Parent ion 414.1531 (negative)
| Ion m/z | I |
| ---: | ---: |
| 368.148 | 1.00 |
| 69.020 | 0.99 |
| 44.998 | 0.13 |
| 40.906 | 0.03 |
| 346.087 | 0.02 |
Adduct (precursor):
[M+HCOO]-
What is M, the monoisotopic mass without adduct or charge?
369.1549
Formula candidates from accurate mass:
C17H19N7O3 (-0.1 ppm), C16H27Cl2F2N3 (-0.3 ppm), C13H24FN3O8 (+0.4 ppm), C16H29ClFNO3S (+2.2 ppm), C17H22ClF2N5 (+4.7 ppm); 35 CHNOPSFCl formulas within 5 ppm
Which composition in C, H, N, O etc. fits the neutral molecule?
C17H19N7O3
Fragment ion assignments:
368.148 C17H18N7O3-, 69.020 CHN4-
List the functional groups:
amide; lactam; benzene ring
What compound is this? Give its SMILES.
C(=O)(CN1C(=O)c2ccccc2N2C(=O)CCC12C)NCCn1ncnn1
Which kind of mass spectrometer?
Orbitrap ID-X
Which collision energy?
NCE 15%
